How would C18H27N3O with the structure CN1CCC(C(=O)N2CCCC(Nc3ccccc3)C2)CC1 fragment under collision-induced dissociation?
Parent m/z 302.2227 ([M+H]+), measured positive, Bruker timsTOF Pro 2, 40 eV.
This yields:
126.0920,100 C7H12NO+
108.0814,15 C7H10N+
98.0970,24 C6H12N+
98.0609,4 C5H8NO+
96.0813,2 C6H10N+
93.0581,5 C6H7N+
70.0655,3 C4H8N+
Ion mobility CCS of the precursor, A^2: 172.2
